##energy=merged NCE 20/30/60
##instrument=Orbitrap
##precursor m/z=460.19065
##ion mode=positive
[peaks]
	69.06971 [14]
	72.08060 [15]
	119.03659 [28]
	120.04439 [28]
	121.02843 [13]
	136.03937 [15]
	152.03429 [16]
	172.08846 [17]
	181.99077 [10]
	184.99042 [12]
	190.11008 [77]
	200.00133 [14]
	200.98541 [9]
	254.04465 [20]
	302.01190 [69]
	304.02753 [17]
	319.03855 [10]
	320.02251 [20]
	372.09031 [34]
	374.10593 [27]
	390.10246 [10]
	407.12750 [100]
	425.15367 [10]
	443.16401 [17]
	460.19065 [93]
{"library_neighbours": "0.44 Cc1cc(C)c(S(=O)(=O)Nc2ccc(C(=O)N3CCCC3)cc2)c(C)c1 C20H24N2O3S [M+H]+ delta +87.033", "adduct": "[M+H]+", "candidate_formulas": "C23H35ClFNOS2 (+0.2 ppm), C23H29N3O5S (+1.3 ppm), C15H25F4N7O5 (-4.3 ppm), C22H32Cl2FN3O2 (-4.8 ppm), C18H35FNO7PS (-4.8 ppm); 96 CHNOPSFCl formulas within 5 ppm", "formula": "C23H29N3O5S", "fragments": "372.09031 C19H18NO5S+; 302.01190 C14H8NO5S+; 190.11008 C11H14N2O+", "smiles": "c1(S(=O)(=O)Nc2ccc(C(=O)N3CCCC3)cc2)ccc(OCCC(C)C)c(C(N)=O)c1"}
